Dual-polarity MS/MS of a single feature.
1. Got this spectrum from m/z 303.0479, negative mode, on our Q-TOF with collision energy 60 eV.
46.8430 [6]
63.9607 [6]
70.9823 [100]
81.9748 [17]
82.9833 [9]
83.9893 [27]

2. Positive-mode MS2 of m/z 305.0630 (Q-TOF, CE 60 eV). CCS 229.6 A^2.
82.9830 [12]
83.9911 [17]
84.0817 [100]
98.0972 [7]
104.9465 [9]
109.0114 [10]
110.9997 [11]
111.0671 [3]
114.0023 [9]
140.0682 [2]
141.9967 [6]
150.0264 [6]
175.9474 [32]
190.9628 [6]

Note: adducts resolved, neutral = 304.0552 from 303.0479 as [M-H]-; 304.0557 from 305.0630 as [M+H]+.
1. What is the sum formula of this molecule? C11H16N2O4S2
2. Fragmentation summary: from the [M-H]- precursor, 82.9833 C3HNS-; 81.9748 C3NS-; 63.9607 O2S-
3. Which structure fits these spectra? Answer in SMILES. CCC1(CNS(=O)(=O)c2csnc2C(=O)OC)CC1
